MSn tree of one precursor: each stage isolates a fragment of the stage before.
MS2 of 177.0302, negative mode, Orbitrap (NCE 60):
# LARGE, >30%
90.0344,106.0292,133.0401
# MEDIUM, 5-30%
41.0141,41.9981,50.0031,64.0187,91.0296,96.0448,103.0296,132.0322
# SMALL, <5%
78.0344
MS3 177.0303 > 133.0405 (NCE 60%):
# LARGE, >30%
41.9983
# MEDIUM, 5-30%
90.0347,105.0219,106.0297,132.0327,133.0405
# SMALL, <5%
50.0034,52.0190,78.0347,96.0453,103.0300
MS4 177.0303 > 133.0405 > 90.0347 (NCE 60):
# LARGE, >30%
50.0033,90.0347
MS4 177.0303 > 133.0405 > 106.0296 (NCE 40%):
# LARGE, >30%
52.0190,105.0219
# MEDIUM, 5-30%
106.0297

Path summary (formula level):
C8H5N2O3- -(CO2)-> C7H5N2O- -(CHNO)-> C6H4N-
C8H5N2O3- -(CO2)-> C7H5N2O- -(CHN)-> C6H4NO-
ADDUCT: [M-H]-
FORMULA: C8H6N2O3
SMILES: O=C1Cc2c(C(=O)O)ccnc2N1
